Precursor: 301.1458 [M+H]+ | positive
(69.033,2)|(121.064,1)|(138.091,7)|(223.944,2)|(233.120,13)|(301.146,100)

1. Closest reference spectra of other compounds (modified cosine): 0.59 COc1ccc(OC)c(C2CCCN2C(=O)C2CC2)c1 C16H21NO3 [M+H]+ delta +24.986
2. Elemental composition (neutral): C16H17FN4O
3. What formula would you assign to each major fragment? 233.120 C12H14FN4+, 138.091 C8H12NO+
4. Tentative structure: O=C(C1CC1)N1CCN(c2ncnc3ccc(F)cc23)CC1
5. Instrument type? Orbitrap ID-X
6. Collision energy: NCE 20%
